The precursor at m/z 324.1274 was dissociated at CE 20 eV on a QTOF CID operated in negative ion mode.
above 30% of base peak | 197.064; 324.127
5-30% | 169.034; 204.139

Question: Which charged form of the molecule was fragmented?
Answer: [M-H]-
Question: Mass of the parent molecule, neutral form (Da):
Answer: 325.1348
Question: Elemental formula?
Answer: C16H23NO4S
Question: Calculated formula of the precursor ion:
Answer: C16H22NO4S-
Question: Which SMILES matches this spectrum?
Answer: Cc1ccc(S(=O)(=O)C(C)C(=O)NCC2CCCO2)cc1C
